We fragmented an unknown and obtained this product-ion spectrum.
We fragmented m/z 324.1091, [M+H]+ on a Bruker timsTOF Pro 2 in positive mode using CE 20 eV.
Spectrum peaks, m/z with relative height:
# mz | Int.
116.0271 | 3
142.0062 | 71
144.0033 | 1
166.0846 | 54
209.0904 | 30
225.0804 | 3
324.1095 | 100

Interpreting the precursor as [M+H]+ gives M = 324.1091 - 1.0073, i.e. 323.1018 Da.
Formula: C13H17ClF3N3O, +1.9 ppm, RDBE 5 (one of 54 candidates at 10 ppm).
Fragment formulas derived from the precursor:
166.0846 C7H11F3N+, loss of C6H7ClN2O
142.0062 C6H5ClNO+, loss of C7H13F3N2
Fragments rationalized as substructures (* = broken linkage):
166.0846 *C1CCCN(CC(F)(F)F)C1
142.0062 *C(=O)c1cc(Cl)cn1C
These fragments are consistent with 4-chloro-1-methyl-N-[1-(2,2,2-trifluoroethyl)piperidin-3-yl]-1H-pyrrole-2-carboxamide, C13H17ClF3N3O (Cn1cc(Cl)cc1C(=O)NC1CCCN(CC(F)(F)F)C1).
